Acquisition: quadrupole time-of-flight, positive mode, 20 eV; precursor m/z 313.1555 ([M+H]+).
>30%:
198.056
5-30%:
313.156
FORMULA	C18H20N2O3
PRECURSOR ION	C18H21N2O3+
FRAGMENTS	198.056 C12H8NO2+
SMILES	CCOC1CCN(C(=O)c2ccc(Oc3cccnc3)cc2)C1
